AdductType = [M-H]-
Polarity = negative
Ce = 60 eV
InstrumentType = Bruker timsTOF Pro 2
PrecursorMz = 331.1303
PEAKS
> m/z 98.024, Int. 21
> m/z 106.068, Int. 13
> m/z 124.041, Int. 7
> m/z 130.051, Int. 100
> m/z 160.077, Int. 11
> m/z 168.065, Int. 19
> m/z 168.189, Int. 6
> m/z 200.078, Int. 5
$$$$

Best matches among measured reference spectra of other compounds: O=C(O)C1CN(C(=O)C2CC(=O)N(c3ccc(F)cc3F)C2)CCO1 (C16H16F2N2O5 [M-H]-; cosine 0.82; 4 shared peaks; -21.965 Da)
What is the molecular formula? C17H20N2O5
For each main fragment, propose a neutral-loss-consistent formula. 168.065 C8H10NO3-, 160.077 C10H10NO-, 130.051 C5H8NO3-, 106.068 C7H8N-, 98.024 C4H4NO2-
Identify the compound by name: 4-[1-(4-methylphenyl)-5-oxopyrrolidine-3-carbonyl]morpholine-2-carboxylic acid
Putative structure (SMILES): Cc1ccc(N2CC(C(=O)N3CCOC(C(=O)O)C3)CC2=O)cc1
